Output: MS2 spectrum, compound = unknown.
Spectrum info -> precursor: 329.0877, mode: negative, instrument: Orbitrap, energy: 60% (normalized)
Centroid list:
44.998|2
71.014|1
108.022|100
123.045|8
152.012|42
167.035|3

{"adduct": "[M-H]-", "precursor_ion": "C14H17O9-", "fragments": "152.012 C7H4O4-, 123.045 C7H7O2-, 108.022 C6H4O2-", "formula": "C14H18O9", "np_class": "Shikimates and Phenylpropanoids; Phenolic acids (C6-C1); Simple phenolic acids", "smiles": "COc1cc(C(=O)O)ccc1OC1OC(CO)C(O)C(O)C1O", "name": "VANILLIC ACID 4-BETA-D-GLUCOSIDE"}
